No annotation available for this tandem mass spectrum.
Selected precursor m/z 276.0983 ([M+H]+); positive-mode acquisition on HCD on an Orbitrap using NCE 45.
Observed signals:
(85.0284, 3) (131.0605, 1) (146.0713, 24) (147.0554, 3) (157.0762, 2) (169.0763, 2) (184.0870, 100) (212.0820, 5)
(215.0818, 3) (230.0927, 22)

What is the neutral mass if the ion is [M+H]+? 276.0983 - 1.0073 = 275.0910 Da.
5 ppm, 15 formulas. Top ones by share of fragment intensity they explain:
C6H19ClN5O3P -1.4 ppm, 17%
C13H13N3O4 +1.5 ppm, 100%
C14H9N7 -3.3 ppm, 78%
In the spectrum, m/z 230.0927 is attributed to C12H12N3O2+ from C13H13N3O4, which C14H9N7 cannot reproduce.
Fragment-based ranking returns C13H13N3O4; error = +1.5 ppm, RDBE = 9.
Observed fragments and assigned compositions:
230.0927 C12H12N3O2+, loss of formic acid (or H2O + CO) (CH2O2)
212.0820 C12H10N3O+, loss of CH4O3
184.0870 C11H10N3+, loss of C2H4O4
146.0713 C8H8N3+, loss of C5H6O4
85.0284 C4H5O2+, loss of C9H9N3O2
The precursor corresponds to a C13H13N3O4 species with structure O=C(O)CCC(Nc1ncnc2ccccc12)C(=O)O.
